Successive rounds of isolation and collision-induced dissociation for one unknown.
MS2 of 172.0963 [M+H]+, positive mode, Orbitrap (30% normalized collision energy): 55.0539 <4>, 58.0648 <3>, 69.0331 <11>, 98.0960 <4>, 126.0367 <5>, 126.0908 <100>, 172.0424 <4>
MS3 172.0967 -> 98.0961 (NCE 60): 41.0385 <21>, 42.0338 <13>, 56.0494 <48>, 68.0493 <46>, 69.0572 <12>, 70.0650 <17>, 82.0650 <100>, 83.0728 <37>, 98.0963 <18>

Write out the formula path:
C8H14NO3+ -(C2H2O3)-> C6H12N+
formula	C8H13NO3
smiles	CCC(C(=O)O)N1CCCC1=O
